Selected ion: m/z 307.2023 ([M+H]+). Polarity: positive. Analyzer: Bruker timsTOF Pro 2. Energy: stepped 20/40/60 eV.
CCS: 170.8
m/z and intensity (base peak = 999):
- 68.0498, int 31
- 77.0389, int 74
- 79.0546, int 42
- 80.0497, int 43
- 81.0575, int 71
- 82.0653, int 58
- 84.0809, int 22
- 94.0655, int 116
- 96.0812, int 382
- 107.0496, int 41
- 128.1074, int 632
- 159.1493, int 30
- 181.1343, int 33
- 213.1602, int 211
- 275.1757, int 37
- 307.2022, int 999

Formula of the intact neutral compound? C17H26N2O3
2D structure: COC1CC(CN(C)C(=O)CCOc2ccccc2)N(C)C1
Compound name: N-{[(2S,4S)-4-methoxy-1-methylpyrrolidin-2-yl]methyl}-N-methyl-3-phenoxypropanamide
